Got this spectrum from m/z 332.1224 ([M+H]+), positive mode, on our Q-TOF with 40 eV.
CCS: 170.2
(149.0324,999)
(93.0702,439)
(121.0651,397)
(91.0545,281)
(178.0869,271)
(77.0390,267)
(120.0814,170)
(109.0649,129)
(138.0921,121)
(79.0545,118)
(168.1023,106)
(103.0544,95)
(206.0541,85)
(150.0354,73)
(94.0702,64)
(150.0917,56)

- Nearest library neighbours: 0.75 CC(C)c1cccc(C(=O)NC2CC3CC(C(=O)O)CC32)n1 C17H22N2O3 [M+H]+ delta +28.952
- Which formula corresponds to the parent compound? C14H16F3N3O3
- What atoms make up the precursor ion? C14H17F3N3O3+
- Peak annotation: 149.0324 C5H4F3N2+; 121.0651 C8H9O+; 93.0702 C7H9+; 91.0545 C7H7+; 77.0390 C6H5+
- If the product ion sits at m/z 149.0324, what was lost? C9H13NO3
- How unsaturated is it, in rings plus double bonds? 7
- Substructures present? carboxylic acid; amide; piperidine; pyrazole; trifluoromethyl
- Elucidated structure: O=C(O)C1CC12CCN(C(=O)Cn1ccc(C(F)(F)F)n1)CC2
